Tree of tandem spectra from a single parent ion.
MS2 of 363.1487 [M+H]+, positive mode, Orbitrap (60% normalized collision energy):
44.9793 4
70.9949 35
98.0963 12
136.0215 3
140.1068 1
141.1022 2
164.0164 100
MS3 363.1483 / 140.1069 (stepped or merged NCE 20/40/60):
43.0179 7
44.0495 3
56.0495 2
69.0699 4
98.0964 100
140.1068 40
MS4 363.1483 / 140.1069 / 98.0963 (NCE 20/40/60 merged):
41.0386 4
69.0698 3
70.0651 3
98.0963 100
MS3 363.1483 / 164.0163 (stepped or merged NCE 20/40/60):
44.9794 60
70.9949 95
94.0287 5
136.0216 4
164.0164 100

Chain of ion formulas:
C17H23N4O3S+, minus C9H9N3O2S gives C8H14NO+, minus C2H2O gives C6H12N+
C17H23N4O3S+, minus C9H17N3O2 gives C8H6NOS+
formula: C17H22N4O3S
smiles: CC(=O)N1CCC(CNC(=O)NCc2csc(-c3ccco3)n2)CC1
